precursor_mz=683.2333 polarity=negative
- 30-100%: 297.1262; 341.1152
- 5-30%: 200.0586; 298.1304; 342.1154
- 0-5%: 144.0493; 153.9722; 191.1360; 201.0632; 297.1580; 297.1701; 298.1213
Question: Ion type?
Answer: [2M-H]-
Question: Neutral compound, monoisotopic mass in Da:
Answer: 342.1216
Question: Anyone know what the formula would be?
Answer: C18H18N2O5
Question: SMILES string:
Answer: c1cc2c(cc1C(NC(=O)c1noc3c1CCCC3)C(=O)O)CCO2
Question: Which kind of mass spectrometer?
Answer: Bruker timsTOF Pro 2
Question: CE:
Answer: stepped 20/40/60 eV
Question: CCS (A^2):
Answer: 245.0
